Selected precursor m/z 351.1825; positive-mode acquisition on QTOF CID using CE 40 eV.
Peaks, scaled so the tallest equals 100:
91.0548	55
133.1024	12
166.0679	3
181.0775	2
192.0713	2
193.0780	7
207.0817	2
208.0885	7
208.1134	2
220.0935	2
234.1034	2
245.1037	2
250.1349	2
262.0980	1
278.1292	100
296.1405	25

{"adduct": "[M+H]+", "formula": "C20H22N4O2", "groups": "amide, benzene ring, pyridine", "smiles": "CCC(Cc1ccccc1)c1nc(-c2ccc(C(=O)N(C)C)nc2)no1"}
